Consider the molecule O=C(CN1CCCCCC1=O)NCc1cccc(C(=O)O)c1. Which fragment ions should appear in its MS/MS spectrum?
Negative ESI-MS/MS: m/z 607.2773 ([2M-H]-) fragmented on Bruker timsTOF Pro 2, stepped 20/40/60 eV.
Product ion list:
+++ [30-100%] | 303.134
++ [5-30%] | 163.088, 259.143
Ion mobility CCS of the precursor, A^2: 248.0
